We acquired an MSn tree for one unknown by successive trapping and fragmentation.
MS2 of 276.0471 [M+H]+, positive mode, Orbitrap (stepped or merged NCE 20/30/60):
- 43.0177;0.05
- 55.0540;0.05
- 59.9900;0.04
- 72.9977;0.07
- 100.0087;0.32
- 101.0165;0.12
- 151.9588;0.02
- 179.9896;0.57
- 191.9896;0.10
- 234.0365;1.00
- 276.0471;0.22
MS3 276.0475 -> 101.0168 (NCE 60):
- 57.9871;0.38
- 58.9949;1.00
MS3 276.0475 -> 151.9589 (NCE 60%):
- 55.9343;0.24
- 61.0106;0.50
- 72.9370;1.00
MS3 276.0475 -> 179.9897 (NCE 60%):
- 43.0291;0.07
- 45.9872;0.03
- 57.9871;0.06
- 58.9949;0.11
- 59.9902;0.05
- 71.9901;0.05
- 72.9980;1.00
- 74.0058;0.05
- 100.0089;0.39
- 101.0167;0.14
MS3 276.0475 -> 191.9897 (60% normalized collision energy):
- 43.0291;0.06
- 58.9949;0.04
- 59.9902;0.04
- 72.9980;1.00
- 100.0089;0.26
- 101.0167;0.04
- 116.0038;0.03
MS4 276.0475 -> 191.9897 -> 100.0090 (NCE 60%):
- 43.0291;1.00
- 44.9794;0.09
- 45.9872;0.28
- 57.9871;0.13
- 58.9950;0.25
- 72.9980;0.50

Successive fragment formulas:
C9H14N3O3S2+ -(C6H9NO3S)-> C3H5N2S+
C9H14N3O3S2+ -(C6H8O)-> C3H6N3O2S2+
C9H14N3O3S2+ -(C5H8O)-> C4H6N3O2S2+ -(CH2NO2S)-> C3H4N2S+
What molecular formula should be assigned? C9H13N3O3S2
Best-matching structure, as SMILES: CC(=O)Nc1ncc(S(=O)(=O)NCC2CC2)s1
